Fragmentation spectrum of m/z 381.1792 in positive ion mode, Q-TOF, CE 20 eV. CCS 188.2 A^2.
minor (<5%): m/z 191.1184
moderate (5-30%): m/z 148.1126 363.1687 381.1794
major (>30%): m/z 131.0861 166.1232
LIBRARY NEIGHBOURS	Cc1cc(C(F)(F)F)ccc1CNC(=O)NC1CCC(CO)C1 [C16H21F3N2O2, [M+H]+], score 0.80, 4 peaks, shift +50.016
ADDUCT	[M+H]+
FORMULA	C20H23F3N2O2
FRAGMENTS	363.1687 C20H22F3N2O+, 166.1232 C10H16NO+, 148.1126 C10H14N+
NEUTRAL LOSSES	H2O (water) to 363.1687
SMILES	CC(NC(=O)NCC(O)CCc1ccccc1)c1ccc(C(F)(F)F)cc1
